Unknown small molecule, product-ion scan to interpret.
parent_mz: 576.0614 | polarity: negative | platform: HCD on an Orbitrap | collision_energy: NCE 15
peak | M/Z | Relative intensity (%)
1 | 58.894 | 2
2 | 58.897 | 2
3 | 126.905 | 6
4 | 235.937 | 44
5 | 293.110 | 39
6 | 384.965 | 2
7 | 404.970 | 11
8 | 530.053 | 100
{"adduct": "[M+HCOO]-", "neutral_mass": "531.0631", "precursor_ion": "C22H22F3IN3O4-", "fragments": "530.053 C21H20F3IN3O2-; 235.937 C6H4FIN-; 126.905 I-", "neutral_losses": "CH2O2 (formic acid from the adduct) to 530.053", "diagnostic_ions": "126.905 = iodide", "formula": "C21H21F3IN3O2", "rdbe": "11", "class": "Benzenoids > Benzene and substituted derivatives > Benzoic acids and derivatives", "groups": "amide; alcohol; secondary amine; aniline nitrogen; benzene ring; piperidine; aryl fluoride", "smiles": "O=C(c1ccc(F)c(F)c1Nc1ccc(I)cc1F)N1CC(O)(C2CCCCN2)C1", "name": "Cobimetinib"}
